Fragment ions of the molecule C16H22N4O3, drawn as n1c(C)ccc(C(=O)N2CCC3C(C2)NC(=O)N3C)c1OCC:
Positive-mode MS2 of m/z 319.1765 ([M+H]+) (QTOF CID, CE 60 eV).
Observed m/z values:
(80.050,28) <C5H6N+>
(82.066,3) <C5H8N+>
(92.050,6) <C6H6N+>
(108.045,42) <C6H6NO+>
(125.072,2) <C6H9N2O+>
(136.040,100) <C7H6NO2+>
(138.056,2) <C7H8NO2+>
